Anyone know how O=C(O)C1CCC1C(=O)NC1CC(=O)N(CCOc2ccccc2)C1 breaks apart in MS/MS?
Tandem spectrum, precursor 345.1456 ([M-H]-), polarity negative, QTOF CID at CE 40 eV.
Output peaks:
> 30 %: 81.035 / 125.025 / 142.051
5–30 %: 93.035 / 98.062 / 124.040
≤ 5 %: 71.015
